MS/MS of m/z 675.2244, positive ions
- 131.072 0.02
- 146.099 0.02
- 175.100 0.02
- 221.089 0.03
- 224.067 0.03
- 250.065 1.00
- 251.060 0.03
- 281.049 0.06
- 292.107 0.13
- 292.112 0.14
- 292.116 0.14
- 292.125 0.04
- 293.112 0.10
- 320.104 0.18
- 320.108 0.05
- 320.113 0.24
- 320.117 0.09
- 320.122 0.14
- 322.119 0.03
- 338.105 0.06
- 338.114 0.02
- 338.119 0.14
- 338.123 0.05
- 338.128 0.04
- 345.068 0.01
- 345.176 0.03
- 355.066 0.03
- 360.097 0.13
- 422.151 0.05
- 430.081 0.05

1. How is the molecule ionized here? [2M+H]+
2. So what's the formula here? C15H19N3O4S
3. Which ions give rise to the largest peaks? 292.112 C14H18N3O2S+; 250.065 C11H12N3O2S+
4. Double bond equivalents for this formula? 8
5. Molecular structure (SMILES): CCC(Cc1ccc(NS(=O)(=O)c2cn[nH]c2C)cc1)C(=O)O
6. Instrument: Bruker timsTOF Pro 2
7. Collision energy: 40 eV
8. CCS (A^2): 241.7
